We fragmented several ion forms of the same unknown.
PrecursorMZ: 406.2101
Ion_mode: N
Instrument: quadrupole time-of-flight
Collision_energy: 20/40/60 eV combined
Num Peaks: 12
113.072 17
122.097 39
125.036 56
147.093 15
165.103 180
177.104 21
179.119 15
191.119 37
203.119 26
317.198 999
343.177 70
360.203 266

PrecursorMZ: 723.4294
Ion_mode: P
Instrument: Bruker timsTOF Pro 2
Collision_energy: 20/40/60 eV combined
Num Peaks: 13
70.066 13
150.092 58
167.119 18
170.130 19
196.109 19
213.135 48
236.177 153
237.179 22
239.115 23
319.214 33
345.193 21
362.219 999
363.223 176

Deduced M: 361.2119 from 406.2101 as [M+HCOO]-; 361.2111 from 723.4294 as [2M+H]+.
{"formula": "C18H27N5O3", "fragments": "from the [2M+H]+ precursor, 362.219 C18H28N5O3+, 319.214 C17H27N4O2+, 236.177 C13H22N3O+, 213.135 C9H17N4O2+, 150.092 C9H12NO+", "smiles": "CC(C)Cc1c[nH]c(C(=O)N2CC(N(C)C(=O)C3(NC(N)=O)CC3)C2)c1"}
